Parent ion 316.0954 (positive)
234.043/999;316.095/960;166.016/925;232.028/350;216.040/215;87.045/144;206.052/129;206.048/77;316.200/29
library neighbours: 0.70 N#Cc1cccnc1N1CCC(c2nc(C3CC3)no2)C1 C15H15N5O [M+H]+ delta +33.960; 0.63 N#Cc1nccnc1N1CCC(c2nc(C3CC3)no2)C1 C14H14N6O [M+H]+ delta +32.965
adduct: [M+H]+
candidate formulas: C13H10FN7O2 (+0.4 ppm), C15H14ClN5O (-1.8 ppm), C10H11F2N7O3 (-3.2 ppm), C8H19ClN5O4P (+5.7 ppm), C13H15F2N3O2S (+8.9 ppm); 52 CHNOPSFCl formulas within 10 ppm
formula: C15H14ClN5O
fragments: 234.043 C11H9ClN3O+, 232.028 C11H7ClN3O+, 206.048 C10H9ClN3+, 166.016 C7H5ClN3+
rdbe: 11
smiles: N#Cc1cnc(N2CCC(c3nc(C4CC4)no3)C2)c(Cl)c1
instrument: Bruker timsTOF Pro 2
collision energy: 20 eV
ccs: 171.8
